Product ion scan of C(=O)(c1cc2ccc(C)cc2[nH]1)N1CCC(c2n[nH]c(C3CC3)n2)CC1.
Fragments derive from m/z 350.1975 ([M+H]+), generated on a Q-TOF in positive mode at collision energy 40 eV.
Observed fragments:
# big peaks
158.0607 [C10H8NO+],193.1456 [C10H17N4+]
# mid-size peaks
103.0548,130.0660 [C9H8N+],176.1189 [C10H14N3+],191.1300 [C10H15N4+],219.1250 [C11H15N4O+]
# small peaks
150.1033 [C8H12N3+]
